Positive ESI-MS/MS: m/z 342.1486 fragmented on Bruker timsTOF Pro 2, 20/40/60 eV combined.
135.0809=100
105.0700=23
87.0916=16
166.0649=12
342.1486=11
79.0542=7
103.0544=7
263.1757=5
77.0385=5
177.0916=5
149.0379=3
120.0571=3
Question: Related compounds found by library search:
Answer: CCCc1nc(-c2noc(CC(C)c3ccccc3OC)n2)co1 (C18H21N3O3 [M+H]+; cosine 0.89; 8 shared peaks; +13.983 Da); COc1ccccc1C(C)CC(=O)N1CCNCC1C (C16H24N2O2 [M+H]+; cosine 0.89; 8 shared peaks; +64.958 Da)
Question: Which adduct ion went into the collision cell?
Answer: [M+H]+
Question: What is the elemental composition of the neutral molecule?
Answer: C15H23N3O4S
Question: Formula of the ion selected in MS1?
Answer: C15H24N3O4S+
Question: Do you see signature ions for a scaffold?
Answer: 77.0385 = phenyl
Question: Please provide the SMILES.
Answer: COc1ccccc1C(C)CC(=O)N1CCN(S(N)(=O)=O)CC1
